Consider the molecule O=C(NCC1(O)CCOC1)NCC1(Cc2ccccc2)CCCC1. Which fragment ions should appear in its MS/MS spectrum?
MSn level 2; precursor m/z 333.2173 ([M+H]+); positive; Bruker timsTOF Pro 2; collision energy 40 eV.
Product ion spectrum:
moz=118.087 | intensity=0.514 / moz=117.070 | intensity=0.044 / moz=105.070 | intensity=0.121
moz=100.076 | intensity=0.784 / moz=95.086 | intensity=0.045 / moz=91.055 | intensity=0.918
moz=83.049 | intensity=1.000 / moz=82.066 | intensity=0.431 / moz=81.070 | intensity=0.033
moz=71.050 | intensity=0.255 / moz=70.066 | intensity=0.342 / moz=67.042 | intensity=0.035
CCS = 263.8
